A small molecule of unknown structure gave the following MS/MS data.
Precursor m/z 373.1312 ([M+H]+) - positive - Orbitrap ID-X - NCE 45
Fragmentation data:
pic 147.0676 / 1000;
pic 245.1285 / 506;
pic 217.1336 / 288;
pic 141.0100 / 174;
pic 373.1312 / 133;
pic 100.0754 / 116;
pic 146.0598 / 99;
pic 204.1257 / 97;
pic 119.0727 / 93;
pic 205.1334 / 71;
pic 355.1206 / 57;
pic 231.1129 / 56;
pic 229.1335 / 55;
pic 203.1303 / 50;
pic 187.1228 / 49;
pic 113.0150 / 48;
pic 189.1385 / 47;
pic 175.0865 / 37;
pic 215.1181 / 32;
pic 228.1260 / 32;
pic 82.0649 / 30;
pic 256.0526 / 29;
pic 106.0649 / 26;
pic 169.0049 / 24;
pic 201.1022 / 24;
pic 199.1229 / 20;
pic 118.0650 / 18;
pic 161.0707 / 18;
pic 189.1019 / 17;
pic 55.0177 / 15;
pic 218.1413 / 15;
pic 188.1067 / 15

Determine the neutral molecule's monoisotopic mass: 372.1241. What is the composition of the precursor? C20H22ClN2O3+. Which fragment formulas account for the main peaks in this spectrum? 245.1285 C14H17N2O2+, 217.1336 C13H17N2O+, 141.0100 C7H6ClO+. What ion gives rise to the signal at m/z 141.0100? C7H6ClO+. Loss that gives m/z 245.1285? C6H5ClO. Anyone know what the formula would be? C20H21ClN2O3. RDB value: 11. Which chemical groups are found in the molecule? amide, lactam, benzene ring, aryl chloride. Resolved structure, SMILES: N(C(=O)COc1ccc(Cl)cc1)c1ccc(C)c(N2CCCCC2=O)c1.
